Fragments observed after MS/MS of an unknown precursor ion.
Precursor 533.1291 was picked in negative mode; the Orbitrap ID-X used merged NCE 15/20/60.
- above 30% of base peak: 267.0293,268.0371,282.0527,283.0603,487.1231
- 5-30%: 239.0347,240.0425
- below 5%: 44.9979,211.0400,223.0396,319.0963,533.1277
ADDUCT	[M+HCOO]-
NEUTRAL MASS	488.1319
PRECURSOR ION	C25H25O13-
FORMULA	C24H24O11
RDBE	13
CLASS	Phenylpropanoids and polyketides > Isoflavonoids > Isoflavonoid O-glycosides
GROUPS	ester; phenol; alcohol; methoxy; glycoside; benzene ring
SMILES	COc1cc2c(=O)c(-c3ccc(O)cc3)coc2cc1OC1OC(COC(C)=O)C(O)C(O)C1O
NAME	6''-O-ACETYLGLYCITIN
